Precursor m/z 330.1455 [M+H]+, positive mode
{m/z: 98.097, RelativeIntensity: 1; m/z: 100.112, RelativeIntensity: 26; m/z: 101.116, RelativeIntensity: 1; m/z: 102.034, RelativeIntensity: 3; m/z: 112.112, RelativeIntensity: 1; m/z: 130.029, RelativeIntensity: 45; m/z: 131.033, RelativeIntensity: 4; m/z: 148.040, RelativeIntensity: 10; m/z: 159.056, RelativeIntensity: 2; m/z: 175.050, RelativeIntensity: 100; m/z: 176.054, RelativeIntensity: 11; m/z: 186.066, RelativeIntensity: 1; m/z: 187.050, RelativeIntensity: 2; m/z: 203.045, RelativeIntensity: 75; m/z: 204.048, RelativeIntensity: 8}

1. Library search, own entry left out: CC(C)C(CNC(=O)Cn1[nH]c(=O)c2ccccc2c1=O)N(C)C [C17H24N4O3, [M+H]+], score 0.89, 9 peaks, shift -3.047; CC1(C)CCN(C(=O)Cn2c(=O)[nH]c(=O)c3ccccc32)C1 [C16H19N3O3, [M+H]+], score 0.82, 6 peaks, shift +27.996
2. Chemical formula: C17H19N3O4
3. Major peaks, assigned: 203.045 C10H7N2O3+, 175.050 C9H7N2O2+, 130.029 C8H4NO+, 100.112 C6H14N+
4. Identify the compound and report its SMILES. O=C(O)c1nn(CC(=O)N2CCCCCC2)c(=O)c2ccccc12
5. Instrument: Bruker timsTOF Pro 2
6. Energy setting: 40 eV
7. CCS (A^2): 174.9
